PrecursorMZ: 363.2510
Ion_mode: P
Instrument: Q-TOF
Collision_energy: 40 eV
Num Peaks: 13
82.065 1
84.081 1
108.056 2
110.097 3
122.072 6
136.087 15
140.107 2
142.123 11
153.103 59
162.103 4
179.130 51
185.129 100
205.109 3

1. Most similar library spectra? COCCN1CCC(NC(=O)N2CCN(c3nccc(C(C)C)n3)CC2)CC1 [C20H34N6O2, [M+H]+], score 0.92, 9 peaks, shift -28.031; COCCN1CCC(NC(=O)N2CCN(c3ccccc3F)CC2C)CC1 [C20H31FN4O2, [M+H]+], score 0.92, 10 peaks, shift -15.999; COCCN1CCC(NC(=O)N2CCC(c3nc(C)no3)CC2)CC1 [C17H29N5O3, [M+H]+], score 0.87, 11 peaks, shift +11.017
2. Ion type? [M+H]+
3. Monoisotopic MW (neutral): 362.2430
4. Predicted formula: C18H30N6O2
5. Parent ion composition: C18H31N6O2+
6. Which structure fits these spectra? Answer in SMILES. C1CC(NC(=O)N2CCCN(c3cccnn3)CC2)CCN1CCOC
7. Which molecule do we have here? N-[1-(2-methoxyethyl)piperidin-4-yl]-4-(pyridazin-3-yl)-1,4-diazepane-1-carboxamide
